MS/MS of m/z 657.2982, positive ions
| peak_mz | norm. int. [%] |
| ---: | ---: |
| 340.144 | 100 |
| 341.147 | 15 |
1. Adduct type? [2M+Na]+
2. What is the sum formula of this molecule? C17H20FN3O2
3. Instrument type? Bruker timsTOF Pro 2
4. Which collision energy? 40 eV
5. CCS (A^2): 260.8
